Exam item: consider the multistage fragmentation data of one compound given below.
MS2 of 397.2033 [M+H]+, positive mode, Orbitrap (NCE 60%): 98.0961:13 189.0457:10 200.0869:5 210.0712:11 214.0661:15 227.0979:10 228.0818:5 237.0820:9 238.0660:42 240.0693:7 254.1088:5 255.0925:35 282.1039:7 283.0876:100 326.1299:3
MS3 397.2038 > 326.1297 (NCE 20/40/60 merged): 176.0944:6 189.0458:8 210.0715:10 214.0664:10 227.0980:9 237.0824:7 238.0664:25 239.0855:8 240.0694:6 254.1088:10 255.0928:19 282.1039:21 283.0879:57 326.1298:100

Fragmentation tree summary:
C22H26FN4O2+ -(C4H9N)-> C18H17FN3O2+
What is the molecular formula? C22H25FN4O2. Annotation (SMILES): C1(=Cc2[nH]c(C)c(C(=O)NCCN3CCCC3)c2C)C(=O)Nc2ccc(F)cc21. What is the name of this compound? Toceranib.
